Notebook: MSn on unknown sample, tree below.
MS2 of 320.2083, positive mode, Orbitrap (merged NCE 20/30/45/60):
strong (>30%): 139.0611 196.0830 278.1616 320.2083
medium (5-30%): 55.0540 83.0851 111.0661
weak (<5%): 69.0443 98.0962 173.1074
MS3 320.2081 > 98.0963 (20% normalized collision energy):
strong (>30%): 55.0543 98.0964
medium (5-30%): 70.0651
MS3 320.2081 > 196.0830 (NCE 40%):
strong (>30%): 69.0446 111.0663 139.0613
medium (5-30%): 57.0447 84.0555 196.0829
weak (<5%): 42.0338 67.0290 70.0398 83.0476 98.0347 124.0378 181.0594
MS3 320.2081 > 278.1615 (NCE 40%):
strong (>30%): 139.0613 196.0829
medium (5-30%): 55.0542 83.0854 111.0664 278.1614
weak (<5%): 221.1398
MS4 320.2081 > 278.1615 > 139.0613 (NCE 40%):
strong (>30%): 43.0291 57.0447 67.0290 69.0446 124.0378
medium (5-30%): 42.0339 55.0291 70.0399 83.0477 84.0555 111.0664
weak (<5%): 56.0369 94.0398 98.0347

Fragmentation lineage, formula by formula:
C16H26N5O2+ -(C10H14N4O2)-> C6H12N+
C16H26N5O2+ -(C9H16)-> C7H10N5O2+
C16H26N5O2+ -(C3H6)-> C13H20N5O2+
Question: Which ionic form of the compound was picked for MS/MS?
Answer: [M+H]+
Question: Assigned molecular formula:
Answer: C16H25N5O2
Question: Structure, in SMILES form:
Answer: CC(C)n1c(NC2CCCCC2)nc2c1c(=O)n(C)c(=O)n2C
